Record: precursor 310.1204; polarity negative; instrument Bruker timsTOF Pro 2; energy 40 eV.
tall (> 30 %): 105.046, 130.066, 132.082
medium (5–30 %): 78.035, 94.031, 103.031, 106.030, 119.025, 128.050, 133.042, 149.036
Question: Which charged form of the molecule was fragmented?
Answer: [M-H]-
Question: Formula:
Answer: C17H17N3O3
Question: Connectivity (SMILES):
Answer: O=C(NCC(=O)N1CCCc2ccccc21)c1cccnc1O
Question: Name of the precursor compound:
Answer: 2-hydroxy-N-[2-oxo-2-(1,2,3,4-tetrahydroquinolin-1-yl)ethyl]pyridine-3-carboxamide
